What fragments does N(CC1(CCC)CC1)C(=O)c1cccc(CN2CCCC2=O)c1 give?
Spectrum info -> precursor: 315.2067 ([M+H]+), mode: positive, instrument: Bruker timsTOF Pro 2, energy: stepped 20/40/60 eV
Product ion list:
(91.055) 11 (C7H7+)
(98.061) 4 (C5H8NO+)
(119.050) 39 (C8H7O+)
(174.093) 3 (C11H12NO+)
(202.087) 100 (C12H12NO2+)
(219.114) 8 (C12H15N2O2+)
(220.102) 4
(315.208) 21 (C19H27N2O2+)
Ion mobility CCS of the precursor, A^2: 180.9
